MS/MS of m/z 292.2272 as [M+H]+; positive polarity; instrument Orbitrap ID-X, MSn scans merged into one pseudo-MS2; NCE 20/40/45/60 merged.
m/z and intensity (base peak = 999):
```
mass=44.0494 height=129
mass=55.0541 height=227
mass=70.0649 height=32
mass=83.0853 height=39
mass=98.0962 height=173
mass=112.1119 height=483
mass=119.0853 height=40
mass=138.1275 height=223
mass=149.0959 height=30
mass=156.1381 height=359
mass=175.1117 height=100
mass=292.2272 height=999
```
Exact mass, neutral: 291.2198
Precursor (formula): C18H30NO2+
Which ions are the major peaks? 156.1381 C9H18NO+; 138.1275 C9H16N+; 112.1119 C7H14N+; 98.0962 C6H12N+; 55.0541 C4H7+
What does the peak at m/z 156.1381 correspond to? C9H18NO+
Determine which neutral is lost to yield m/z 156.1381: C9H12O
Which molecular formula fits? C18H29NO2
Sum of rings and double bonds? 5
Contained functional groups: alcohol; tertiary amine; benzene ring; piperidine
Enter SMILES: Cc1cc(C)c(C)c(OCC(O)CN2CCCCC2C)c1
